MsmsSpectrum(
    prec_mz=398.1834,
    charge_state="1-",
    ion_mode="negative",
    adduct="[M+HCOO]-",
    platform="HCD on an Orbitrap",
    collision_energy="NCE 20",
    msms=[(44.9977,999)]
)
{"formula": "C19H23N5O2", "groups": "amide, pyridine, piperidine, imidazole", "smiles": "Cc1cc(C(=O)N2CCCC(n3ccnc3)C2)c2c(C(C)C)noc2n1"}
